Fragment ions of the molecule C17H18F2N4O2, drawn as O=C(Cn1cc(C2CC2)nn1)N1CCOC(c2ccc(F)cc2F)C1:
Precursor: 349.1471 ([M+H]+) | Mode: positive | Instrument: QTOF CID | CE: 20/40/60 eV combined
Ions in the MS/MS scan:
strong (>30%): 349.148 [C17H19F2N4O2+]
medium (5-30%): 212.089 [C11H12F2NO+] 127.037 [C7H5F2+] 182.079 [C10H10F2N+] 141.052 [C8H7F2+]
weak (<5%): 200.089 [C10H12F2NO+] 121.046 198.073 [C10H10F2NO+] 86.061 [C4H8NO+] 321.142 154.047 [C8H6F2N+] 101.040 240.085 [C12H12F2NO2+] 94.066
CCS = 187.7
